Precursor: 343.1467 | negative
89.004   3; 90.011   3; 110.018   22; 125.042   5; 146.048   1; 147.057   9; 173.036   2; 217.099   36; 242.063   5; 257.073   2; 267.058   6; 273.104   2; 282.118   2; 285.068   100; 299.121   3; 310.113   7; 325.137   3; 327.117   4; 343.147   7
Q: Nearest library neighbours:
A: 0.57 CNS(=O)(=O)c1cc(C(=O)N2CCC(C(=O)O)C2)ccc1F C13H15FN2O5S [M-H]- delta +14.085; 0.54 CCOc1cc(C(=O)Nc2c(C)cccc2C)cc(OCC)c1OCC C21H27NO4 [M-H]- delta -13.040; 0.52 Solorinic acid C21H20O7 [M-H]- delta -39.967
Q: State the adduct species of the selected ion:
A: [M-H]-
Q: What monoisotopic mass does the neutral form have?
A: 344.1536
Q: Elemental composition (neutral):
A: C19H21FN2O3
Q: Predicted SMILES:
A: COc1cc(C(=O)Nc2cc(NC(=O)C(C)C)ccc2C)ccc1F
Q: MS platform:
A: Bruker timsTOF Pro 2
Q: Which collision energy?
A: 40 eV
Q: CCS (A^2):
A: 189.7
